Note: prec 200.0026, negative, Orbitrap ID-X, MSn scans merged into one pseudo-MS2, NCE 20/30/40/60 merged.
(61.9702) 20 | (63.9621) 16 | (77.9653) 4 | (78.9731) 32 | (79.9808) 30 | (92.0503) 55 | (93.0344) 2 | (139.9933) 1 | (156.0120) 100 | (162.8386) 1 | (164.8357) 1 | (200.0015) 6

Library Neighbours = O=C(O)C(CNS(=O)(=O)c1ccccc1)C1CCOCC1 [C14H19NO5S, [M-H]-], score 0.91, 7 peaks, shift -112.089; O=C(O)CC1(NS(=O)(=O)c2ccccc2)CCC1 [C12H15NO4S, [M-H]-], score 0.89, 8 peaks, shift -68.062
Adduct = [M-H]-
Candidate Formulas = C5HF2N5O2 (+0.2 ppm), C7H7NO4S (+1.5 ppm), C6H5FN3O2P (-2.3 ppm), C7H5ClFN3O (-3.2 ppm); 6 CHNOPSFCl formulas within 5 ppm
Formula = C7H7NO4S
Fragments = 156.0120 C6H6NO2S-; 79.9808 H2NO2S-; 78.9731 HNO2S-; 77.9653 NO2S-; 63.9621 O2S-; 61.9702 NOS-
Class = Benzenoids > Benzene and substituted derivatives > Benzenesulfonamides
Smiles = NS(=O)(=O)c1ccc(C(=O)O)cc1
Name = 4-Sulfamoylbenzoic acid
